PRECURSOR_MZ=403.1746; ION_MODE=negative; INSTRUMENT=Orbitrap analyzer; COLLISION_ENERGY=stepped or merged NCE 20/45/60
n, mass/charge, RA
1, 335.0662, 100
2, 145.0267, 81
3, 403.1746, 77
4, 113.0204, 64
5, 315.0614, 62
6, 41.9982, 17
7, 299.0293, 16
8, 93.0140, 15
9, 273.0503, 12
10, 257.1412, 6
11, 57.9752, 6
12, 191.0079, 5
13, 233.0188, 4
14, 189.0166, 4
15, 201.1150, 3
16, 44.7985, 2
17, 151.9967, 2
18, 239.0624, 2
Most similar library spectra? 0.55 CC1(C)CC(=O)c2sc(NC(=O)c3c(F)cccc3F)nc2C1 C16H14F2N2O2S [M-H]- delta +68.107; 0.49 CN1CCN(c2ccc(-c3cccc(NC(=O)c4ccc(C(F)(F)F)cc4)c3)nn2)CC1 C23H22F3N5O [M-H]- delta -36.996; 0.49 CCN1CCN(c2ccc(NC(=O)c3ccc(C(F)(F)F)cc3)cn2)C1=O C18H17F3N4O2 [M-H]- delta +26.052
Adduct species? [M-H]-
Monoisotopic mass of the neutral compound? 404.1824
Q: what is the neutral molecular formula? C21H23F3N4O
Peaks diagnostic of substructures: 41.9982 = cyanate
In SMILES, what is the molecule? O=C(NC1CCN(c2cc3c(nn2)CCCC3)CC1)c1cccc(C(F)(F)F)c1
